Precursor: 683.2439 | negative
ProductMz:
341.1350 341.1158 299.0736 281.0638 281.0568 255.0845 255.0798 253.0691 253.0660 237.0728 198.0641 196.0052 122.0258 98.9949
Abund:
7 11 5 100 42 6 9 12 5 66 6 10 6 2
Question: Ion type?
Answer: [2M-H]-
Question: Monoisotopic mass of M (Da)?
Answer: 342.1249
Question: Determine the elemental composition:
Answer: C15H22N2O5S
Question: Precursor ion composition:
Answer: C30H43N4O10S2-
Question: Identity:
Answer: propan-2-yl 2-({3-[(propan-2-yl)sulfamoyl]phenyl}formamido)acetate
Question: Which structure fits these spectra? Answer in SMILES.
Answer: CC(C)NS(=O)(=O)c1cccc(C(=O)NCC(=O)OC(C)C)c1
Question: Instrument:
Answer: Bruker timsTOF Pro 2
Question: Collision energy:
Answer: 60 eV
Question: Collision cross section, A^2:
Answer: 244.4
